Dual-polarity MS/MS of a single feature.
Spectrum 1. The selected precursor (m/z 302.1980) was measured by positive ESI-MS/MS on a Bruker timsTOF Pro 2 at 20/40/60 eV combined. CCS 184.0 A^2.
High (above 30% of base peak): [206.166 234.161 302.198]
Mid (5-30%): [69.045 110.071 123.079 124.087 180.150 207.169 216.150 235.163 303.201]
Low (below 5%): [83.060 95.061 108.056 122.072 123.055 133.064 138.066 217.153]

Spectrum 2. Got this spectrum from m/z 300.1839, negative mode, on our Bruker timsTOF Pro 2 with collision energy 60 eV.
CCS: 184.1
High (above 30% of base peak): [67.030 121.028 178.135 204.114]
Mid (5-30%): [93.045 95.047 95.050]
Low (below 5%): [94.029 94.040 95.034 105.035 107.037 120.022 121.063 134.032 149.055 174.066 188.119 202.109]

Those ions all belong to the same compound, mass 301.1907 from 302.1980 as [M+H]+; 301.1912 from 300.1839 as [M-H]-.
1. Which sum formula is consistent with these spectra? C16H23N5O
2. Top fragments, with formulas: from the [M+H]+ precursor, 234.161 C13H20N3O+; 216.150 C13H18N3+; 206.166 C12H20N3+; 110.071 C5H8N3+; 69.045 C3H5N2+
3. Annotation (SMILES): CC(C(=O)Nc1cc(CC2CCCCC2)n[nH]1)n1ccnc1
